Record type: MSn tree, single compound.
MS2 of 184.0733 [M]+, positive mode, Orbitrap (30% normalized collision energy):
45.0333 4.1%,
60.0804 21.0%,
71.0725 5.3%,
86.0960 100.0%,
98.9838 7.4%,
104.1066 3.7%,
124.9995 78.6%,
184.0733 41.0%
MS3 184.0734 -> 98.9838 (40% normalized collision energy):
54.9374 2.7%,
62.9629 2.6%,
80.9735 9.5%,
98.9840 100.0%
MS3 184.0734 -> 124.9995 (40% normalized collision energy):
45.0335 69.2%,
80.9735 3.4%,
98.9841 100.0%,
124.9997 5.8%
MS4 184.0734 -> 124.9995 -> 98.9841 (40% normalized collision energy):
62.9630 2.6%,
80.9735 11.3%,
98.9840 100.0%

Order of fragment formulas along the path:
C5H15NO4P+ -(C5H11N)-> H4O4P+
C5H15NO4P+ -(C3H9N)-> C2H6O4P+ -(C2H2)-> H4O4P+
FORMULA: C5H15NO4P+
NAME: phosphocholine
SMILES: C[N+](C)(C)CCOP(=O)(O)O
